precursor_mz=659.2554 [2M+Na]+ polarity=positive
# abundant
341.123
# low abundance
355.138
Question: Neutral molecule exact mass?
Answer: 318.1328
Question: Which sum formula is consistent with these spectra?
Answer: C15H18N4O4
Question: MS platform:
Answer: Bruker timsTOF Pro 2
Question: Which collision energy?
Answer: 20/40/60 eV combined
Question: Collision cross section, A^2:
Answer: 231.9
